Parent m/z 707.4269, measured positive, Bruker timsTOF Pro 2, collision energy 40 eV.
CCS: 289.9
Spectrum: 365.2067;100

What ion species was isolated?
[2M+Na]+
Q: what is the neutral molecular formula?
C18H26N6O
